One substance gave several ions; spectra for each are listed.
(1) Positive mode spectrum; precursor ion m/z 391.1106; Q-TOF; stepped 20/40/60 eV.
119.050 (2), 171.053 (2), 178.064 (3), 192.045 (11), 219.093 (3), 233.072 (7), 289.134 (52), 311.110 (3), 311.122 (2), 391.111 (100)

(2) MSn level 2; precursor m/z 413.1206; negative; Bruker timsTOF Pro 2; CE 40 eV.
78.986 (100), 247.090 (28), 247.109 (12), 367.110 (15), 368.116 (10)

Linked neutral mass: 368.1214 from 391.1106 as [M+Na]+; 368.1224 from 413.1206 as [M+HCOO]-
What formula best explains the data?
C17H21FN2O4S
Determine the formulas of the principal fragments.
from the [M+Na]+ precursor, 311.110 C16H20FO3S+; 289.134 C16H18FN2O2+; 233.072 C12H10FN2O2+; 219.093 C12H12FN2O+
Annotated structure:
CC(CS(C)(=O)=O)N(C(=O)c1cc2c(cc1F)NC(=O)CC2)C1CC1
